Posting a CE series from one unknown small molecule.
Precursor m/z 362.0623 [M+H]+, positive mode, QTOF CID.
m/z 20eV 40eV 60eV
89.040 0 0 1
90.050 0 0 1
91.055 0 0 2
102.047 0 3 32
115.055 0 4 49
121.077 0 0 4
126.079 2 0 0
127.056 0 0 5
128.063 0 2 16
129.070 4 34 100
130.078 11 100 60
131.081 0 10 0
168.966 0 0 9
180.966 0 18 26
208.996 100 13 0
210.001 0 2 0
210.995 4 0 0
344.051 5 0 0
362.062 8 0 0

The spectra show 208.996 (C10H10Br+) as the strongest signal at low energy, with 129.070 (C10H9+) taking its place at high energy.
fragments	208.996 C10H10Br+; 180.966 C8H6Br+; 130.078 C10H10+; 129.070 C10H9+; 128.063 C10H8+
formula	C15H16BrN5O
smiles	Brc1cccc(C2(C(=O)NC3(c4nnn[nH]4)CC3)CCC2)c1
